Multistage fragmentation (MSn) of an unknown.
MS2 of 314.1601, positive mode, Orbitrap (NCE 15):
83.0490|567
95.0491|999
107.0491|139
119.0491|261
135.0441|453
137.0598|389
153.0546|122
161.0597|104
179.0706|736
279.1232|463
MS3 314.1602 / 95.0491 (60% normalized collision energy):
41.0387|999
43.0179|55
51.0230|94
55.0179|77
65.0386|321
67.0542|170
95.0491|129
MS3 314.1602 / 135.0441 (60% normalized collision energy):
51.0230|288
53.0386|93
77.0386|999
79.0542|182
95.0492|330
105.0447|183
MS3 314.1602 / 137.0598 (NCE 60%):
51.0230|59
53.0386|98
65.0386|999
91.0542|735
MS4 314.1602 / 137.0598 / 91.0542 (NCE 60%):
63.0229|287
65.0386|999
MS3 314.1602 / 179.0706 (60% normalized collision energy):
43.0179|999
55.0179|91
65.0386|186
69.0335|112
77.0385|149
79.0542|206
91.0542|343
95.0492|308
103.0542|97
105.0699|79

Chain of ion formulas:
C15H24NO6+, minus C9H17NO5 gives C6H7O+
C15H24NO6+, minus C7H17NO4 gives C8H7O2+
C15H24NO6+, minus C7H15NO4 gives C8H9O2+, minus CH2O2 gives C7H7+
C15H24NO6+, minus C5H13NO3 gives C10H11O3+
1. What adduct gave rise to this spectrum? [M+NH4]+
2. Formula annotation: C15H20O6
3. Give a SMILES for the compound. CC=C(C)C(=O)OC1C=CC(=O)OC1C=CC(O)C(C)O
4. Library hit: Phomopsolide B
